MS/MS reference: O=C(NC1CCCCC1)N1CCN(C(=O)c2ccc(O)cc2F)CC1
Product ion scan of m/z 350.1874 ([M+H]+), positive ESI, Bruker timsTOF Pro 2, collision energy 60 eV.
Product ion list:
{{83.0300, 13}; {87.0926, 15}; {111.0246, 9}; {139.0195, 100}}
Ion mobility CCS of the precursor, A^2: 183.1
